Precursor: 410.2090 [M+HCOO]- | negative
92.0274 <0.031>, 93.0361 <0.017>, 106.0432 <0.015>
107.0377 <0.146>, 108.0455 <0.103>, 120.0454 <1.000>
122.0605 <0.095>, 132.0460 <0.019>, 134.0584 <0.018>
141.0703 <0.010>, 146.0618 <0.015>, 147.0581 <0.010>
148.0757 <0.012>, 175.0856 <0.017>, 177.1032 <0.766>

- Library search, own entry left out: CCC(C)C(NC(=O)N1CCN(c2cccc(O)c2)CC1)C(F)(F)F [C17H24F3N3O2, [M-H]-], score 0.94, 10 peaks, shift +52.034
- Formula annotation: C22H27N3O2
- For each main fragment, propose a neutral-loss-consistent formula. 177.1032 C10H13N2O-; 122.0605 C7H8NO-; 120.0454 C7H6NO-; 108.0455 C6H6NO-; 107.0377 C6H5NO-
- Connectivity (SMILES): O=C(NCC1CC(c2ccccc2)C1)N1CCN(c2cccc(O)c2)CC1
- Which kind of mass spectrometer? Bruker timsTOF Pro 2
- Which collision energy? 60 eV
- CCS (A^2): 198.3
